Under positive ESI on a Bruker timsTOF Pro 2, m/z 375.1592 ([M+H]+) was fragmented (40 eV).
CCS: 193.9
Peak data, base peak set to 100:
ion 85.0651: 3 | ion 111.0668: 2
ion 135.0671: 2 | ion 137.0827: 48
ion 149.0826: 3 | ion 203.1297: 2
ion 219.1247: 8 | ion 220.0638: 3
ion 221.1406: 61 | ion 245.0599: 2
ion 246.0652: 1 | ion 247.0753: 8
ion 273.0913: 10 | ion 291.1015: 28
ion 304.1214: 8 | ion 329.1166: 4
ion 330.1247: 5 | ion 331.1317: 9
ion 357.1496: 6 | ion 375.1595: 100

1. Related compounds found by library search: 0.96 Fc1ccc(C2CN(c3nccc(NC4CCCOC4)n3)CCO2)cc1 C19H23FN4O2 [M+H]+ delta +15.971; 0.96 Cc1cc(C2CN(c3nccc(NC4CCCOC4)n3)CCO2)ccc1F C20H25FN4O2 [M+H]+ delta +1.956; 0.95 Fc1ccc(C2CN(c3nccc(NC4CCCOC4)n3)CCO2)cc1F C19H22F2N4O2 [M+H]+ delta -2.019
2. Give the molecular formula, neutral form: C19H23ClN4O2
3. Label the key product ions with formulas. 357.1496 C19H22ClN4O+; 331.1317 C17H20ClN4O+; 291.1015 C14H16ClN4O+; 219.1247 C11H15N4O+; 137.0827 C6H9N4+
4. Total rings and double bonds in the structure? 10
5. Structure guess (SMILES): Clc1cccc(C2CN(c3nccc(NC4CCCOC4)n3)CCO2)c1
